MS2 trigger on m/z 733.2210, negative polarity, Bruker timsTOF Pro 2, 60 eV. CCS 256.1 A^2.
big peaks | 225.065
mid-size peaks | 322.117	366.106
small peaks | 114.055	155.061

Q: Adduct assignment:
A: [2M-H]-
Q: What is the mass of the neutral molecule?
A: 367.1144
Q: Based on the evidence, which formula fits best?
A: C17H16F3N3O3
Q: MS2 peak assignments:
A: 225.065 C11H8F3N2-
Q: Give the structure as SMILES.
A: Cc1ccccc1-n1ncc(C(=O)N2CCC(C(=O)O)C2)c1C(F)(F)F
